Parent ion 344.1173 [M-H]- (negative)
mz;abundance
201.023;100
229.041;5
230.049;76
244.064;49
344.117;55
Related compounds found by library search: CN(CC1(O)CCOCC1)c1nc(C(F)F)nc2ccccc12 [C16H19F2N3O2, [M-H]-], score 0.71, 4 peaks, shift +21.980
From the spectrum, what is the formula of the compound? C18H20ClN3O2
Precursor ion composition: C18H19ClN3O2-
For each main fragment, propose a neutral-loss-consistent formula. 244.064 C13H11ClN3-; 230.049 C12H9ClN3-; 201.023 C11H6ClN2-
Inferred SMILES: Cc1cc(Cl)c2ncc(C#N)c(N(C)CC3(O)CCOCC3)c2c1
Instrument: Bruker timsTOF Pro 2
CE: 20 eV
Collision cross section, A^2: 199.0
